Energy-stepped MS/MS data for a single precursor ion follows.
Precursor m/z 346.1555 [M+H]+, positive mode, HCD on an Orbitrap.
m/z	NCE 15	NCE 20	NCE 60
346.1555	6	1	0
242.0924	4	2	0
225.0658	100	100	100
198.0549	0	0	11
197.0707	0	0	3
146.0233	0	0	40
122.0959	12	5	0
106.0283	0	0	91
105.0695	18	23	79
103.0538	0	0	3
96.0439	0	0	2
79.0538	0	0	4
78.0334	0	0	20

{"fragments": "225.0658 C13H9N2O2+, 146.0233 C8H4NO2+, 122.0959 C8H12N+, 106.0283 C6H4NO+, 105.0695 C8H9+, 78.0334 C5H4N+", "formula": "C21H19N3O2", "smiles": "CC(NC(=O)c1ccccc1NC(=O)c1cccnc1)c1ccccc1", "name": "N-(2-{[(1-phenylethyl)amino]carbonyl}phenyl)nicotinamide"}
